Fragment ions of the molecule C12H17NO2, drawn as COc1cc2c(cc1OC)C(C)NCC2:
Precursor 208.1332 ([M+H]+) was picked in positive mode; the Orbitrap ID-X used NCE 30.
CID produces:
• 121.0649   4 <C8H9O+>
• 149.0600   3 <C9H9O2+>
• 150.0678   3 <C9H10O2+>
• 159.0807   4 <C11H11O+>
• 160.0885   45 <C11H12O+>
• 161.0964   3 <C11H13O+>
• 165.0913   26 <C10H13O2+>
• 176.0836   27 <C11H12O2+>
• 179.1072   5 <C11H15O2+>
• 191.1069   100 <C12H15O2+>
• 208.1337   15 <C12H18NO2+>
